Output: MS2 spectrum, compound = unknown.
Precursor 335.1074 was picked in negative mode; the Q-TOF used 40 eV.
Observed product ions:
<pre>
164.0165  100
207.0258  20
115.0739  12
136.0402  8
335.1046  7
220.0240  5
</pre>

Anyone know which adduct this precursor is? [M-H]-
MolecularFormula: C16H20N2O4S
Give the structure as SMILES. CC(C)CC(CNC(=O)c1ccc2c(c1)NC(=O)CS2)C(=O)O
